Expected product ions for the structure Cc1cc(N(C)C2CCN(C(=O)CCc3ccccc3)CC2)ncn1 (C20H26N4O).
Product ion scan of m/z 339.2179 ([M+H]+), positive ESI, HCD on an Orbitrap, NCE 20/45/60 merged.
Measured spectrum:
339.2175, 100 C20H27N4O+; 124.0865, 37 C6H10N3+; 117.0695, 14 C9H9+; 115.0539, 3 C9H7+; 105.0695, 13 C8H9+; 84.0804, 48 C5H10N+
80.0491, 7 C5H6N+; 56.0492, 9 C3H6N+; 55.0540, 5 C4H7+
